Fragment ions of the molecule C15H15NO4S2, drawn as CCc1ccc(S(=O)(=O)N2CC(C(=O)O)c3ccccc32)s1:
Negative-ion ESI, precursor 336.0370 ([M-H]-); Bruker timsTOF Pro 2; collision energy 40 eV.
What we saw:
111.0272 (100)
116.0500 (4)
174.9891 (4)
180.0126 (3)
277.0243 (7)
292.0478 (18)
292.0615 (4)
